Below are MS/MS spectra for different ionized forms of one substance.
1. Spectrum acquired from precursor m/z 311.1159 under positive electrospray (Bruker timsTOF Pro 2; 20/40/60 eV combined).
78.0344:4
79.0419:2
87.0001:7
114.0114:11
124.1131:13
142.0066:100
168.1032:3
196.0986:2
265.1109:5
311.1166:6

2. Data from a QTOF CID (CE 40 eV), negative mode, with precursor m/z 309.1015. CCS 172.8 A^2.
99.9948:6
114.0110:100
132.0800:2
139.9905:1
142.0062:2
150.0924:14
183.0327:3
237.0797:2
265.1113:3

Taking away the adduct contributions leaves 310.1086 from 311.1159 as [M+H]+; 310.1088 from 309.1015 as [M-H]-.
Formula	C15H19ClN2O3
Fragments	from the [M+H]+ precursor, 265.1109 C14H18ClN2O+; 142.0066 C6H5ClNO+; 124.1131 C8H14N+; 114.0114 C5H5ClN+; 78.0344 C5H4N+
Smiles	Cn1cc(Cl)cc1C(=O)N1C(C(=O)O)CC2CCCCC21
